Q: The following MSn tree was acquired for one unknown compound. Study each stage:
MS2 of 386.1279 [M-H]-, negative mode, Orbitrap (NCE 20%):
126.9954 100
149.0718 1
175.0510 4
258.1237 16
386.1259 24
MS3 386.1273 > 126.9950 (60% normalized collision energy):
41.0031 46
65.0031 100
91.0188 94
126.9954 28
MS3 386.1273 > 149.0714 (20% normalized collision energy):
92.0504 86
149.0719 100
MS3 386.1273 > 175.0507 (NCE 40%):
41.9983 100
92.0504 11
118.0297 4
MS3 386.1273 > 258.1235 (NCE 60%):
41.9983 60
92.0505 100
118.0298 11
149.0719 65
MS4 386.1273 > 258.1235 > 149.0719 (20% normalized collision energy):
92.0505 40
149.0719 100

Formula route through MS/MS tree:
C20H21ClN3O3- -(C14H17N3O2)-> C6H4ClO-
C20H21ClN3O3- -(C12H12ClNO2)-> C8H9N2O-
C20H21ClN3O3- -(C11H14ClNO)-> C9H7N2O2-
C20H21ClN3O3- -(C6H5ClO)-> C14H16N3O2- -(C6H7NO)-> C8H9N2O-
Q: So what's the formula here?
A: C20H22ClN3O3
Q: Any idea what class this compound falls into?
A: Benzenoids > Benzene and substituted derivatives > N-phenylureas
Q: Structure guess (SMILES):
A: CNC(=O)c1cccc(NC(=O)N2CCC(Oc3ccccc3Cl)CC2)c1
